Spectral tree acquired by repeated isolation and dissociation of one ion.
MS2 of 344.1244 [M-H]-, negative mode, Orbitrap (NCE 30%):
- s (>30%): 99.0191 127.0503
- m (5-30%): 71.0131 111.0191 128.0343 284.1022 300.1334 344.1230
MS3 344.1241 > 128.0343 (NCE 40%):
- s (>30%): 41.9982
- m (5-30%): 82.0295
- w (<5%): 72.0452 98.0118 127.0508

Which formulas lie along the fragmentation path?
C17H18N3O5- -(C12H12N2O2)-> C5H6NO3-
Identify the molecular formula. C17H19N3O5. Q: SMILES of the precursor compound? COc1ccc2[nH]cc(CCN3C(=O)NC(CCC(=O)O)C3=O)c2c1.
